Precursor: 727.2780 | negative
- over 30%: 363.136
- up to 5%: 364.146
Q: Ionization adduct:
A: [2M-H]-
Q: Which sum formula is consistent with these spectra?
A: C21H20N2O4
Q: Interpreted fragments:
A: 363.136 C21H19N2O4-
Q: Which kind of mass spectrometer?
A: Bruker timsTOF Pro 2
Q: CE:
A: 20 eV
Q: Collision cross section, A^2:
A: 266.2
